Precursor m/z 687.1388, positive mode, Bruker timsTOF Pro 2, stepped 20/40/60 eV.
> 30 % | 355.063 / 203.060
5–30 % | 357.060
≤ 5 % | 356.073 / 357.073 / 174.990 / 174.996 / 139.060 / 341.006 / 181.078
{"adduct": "[2M+Na]+", "formula": "C15H13FN4O2S", "rdbe": "11", "smiles": "CC(=O)Nc1ccc(F)c(NCc2noc(-c3ccsc3)n2)c1"}
